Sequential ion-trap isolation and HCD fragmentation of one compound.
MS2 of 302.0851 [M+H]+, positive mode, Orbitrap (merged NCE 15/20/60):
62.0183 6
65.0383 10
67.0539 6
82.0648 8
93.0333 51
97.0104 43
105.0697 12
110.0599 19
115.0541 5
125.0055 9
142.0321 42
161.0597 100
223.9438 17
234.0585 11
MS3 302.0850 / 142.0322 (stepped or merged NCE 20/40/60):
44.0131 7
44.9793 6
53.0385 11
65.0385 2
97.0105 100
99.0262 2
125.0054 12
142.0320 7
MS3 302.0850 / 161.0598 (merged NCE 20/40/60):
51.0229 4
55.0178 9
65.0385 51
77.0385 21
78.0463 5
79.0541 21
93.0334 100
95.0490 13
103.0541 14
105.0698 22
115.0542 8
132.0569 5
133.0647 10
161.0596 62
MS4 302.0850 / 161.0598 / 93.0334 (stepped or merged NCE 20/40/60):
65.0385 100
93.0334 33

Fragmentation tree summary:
C16H16NO3S+, minus C10H8O2 gives C6H8NOS+
C16H16NO3S+, minus C6H7NOS gives C10H9O2+, minus C4H4O gives C6H5O+
Best-fit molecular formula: C16H15NO3S
Output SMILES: O=C(Cc1ccsc1)NCC(c1ccco1)c1ccco1
